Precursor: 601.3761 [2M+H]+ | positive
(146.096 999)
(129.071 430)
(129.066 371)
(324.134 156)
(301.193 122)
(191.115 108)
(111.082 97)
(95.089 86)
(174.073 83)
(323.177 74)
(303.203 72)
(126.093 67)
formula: C18H24N2O2
precursor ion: C36H49N4O4+
fragments: 129.071 C10H9+; 129.066 C5H9N2O2+; 111.082 C7H11O+
groups: urea; benzene ring
smiles: O=C(NCCC1CCCCO1)NC1C2Cc3ccccc3C21
name: 3-{1H,1aH,6H,6aH-cyclopropa[a]inden-1-yl}-1-[2-(oxan-2-yl)ethyl]urea
instrument: Bruker timsTOF Pro 2
collision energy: 60 eV
ccs: 253.5
